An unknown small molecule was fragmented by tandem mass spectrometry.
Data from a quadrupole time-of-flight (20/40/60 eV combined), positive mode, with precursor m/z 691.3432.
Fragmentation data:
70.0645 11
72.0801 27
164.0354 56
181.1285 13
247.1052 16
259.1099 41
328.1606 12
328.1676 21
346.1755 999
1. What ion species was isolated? [2M+H]+
2. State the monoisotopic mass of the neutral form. 345.1689
3. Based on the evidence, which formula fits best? C18H23N3O4
4. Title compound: 6-methyl-5-[4-(pyrrolidine-1-carbonyl)piperidine-1-carbonyl]pyridine-3-carboxylic acid
5. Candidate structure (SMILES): Cc1ncc(C(=O)O)cc1C(=O)N1CCC(C(=O)N2CCCC2)CC1
